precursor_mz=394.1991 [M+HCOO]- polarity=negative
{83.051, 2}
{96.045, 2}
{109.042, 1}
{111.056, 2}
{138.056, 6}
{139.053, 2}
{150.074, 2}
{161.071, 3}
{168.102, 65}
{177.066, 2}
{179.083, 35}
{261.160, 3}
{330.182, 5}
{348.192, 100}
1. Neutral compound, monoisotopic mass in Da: 349.2002
2. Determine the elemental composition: C18H27N3O4
3. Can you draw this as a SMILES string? N(CC1CC(c2nc(C)no2)CC1O)C(=O)C1(C2CC2)CCOCC1
4. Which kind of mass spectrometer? Bruker timsTOF Pro 2
5. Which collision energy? 40 eV
6. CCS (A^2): 199.0
